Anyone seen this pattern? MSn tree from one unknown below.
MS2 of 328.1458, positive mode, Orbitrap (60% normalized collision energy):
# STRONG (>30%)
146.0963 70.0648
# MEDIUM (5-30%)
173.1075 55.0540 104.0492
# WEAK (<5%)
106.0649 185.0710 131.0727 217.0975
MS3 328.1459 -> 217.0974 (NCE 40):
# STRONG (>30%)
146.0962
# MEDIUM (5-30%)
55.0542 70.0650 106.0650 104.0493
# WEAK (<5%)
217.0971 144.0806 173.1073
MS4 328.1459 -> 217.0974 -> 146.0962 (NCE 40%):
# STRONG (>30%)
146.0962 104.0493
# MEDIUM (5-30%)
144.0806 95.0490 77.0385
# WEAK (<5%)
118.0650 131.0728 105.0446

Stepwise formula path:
C18H19FN3O2+ -(C6H6FN)-> C12H13N2O2+ -(C2HNO2)-> C10H12N+
How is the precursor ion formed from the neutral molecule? [M+H]+. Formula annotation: C18H18FN3O2. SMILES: C1(NC(=O)Nc2cccc(F)c2)CCCN(c2ccccc2)C1=O.
